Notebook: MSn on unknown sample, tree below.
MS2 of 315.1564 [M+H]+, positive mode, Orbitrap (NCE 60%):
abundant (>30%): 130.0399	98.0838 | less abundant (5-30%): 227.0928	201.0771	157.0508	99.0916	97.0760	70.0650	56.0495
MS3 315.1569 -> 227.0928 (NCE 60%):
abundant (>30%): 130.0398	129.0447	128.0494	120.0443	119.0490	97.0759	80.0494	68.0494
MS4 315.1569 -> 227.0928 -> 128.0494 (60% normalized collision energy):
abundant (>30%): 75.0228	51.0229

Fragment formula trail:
C15H19N6O2+ -(C3H8N2O)-> C12H11N4O+
{"formula": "C15H18N6O2", "smiles": "CNC(=O)CN1CCN(C(=O)c2nnc3ccccc3n2)CC1"}
